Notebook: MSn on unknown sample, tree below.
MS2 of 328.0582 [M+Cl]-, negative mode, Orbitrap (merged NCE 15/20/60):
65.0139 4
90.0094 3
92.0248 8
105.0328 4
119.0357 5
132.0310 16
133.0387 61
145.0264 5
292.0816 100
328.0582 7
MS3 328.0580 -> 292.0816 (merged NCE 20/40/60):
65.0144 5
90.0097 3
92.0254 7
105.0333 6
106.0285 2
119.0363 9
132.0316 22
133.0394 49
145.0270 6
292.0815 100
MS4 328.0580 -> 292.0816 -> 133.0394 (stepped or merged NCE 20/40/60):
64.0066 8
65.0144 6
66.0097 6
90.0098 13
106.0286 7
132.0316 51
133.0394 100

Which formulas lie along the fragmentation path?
C13H10ClF3N5- -(ClH)-> C13H9F3N5- -(C8H6F3)-> C5H3N5-
- What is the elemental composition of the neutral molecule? C13H10F3N5
- Structure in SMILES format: FC(F)(F)c1cccc(CNc2ncnc3[nH]ncc23)c1
